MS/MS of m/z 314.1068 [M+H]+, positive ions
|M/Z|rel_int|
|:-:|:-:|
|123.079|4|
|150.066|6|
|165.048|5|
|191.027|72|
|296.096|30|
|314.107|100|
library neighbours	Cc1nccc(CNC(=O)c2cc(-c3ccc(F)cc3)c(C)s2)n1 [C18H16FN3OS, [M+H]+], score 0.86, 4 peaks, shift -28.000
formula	C15H15N5OS
smiles	Cc1cc(CNC(=O)c2cc(-c3cccs3)nn2C)ncn1
instrument	Orbitrap ID-X
collision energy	NCE 20
